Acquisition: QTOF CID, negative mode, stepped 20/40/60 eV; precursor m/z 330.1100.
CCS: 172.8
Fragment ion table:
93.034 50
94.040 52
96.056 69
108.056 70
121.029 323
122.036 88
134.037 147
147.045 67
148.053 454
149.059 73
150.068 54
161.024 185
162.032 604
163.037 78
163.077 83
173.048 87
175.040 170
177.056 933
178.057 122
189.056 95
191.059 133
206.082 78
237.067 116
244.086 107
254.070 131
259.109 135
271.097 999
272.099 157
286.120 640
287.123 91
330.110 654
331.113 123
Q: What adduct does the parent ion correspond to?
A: [M-H]-
Q: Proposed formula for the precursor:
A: C16H16N3O5-
Q: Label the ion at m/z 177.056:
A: C10H9O3-
Q: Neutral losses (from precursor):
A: CO2 (carbon dioxide) to 286.120
Q: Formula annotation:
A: C16H17N3O5
Q: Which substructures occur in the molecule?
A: carboxylic acid, amide, methoxy, benzene ring, pyrazole
Q: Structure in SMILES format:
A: COc1ccc2c(c1)CC(C(=O)Nc1cnn(CC(=O)O)c1)CO2
